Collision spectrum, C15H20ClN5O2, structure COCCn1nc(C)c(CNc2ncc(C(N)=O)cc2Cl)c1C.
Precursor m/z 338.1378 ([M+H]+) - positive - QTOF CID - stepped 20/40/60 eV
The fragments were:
- 82.065 0.03
- 94.066 0.04 C6H8N+
- 97.078 0.02 C5H9N2+
- 109.077 0.36 C6H9N2+
- 111.995 0.03 C5H3ClN+
- 123.092 0.11 C7H11N2+
- 135.092 0.18 C8H11N2+
- 155.001 0.03 C6H4ClN2O+
- 155.118 0.36 C8H15N2O+
- 167.001 0.02 C7H4ClN2O+
- 167.119 1.00 C9H15N2O+
- 184.028 0.12 C7H7ClN3O+
- 338.138 0.58 C15H21ClN5O2+
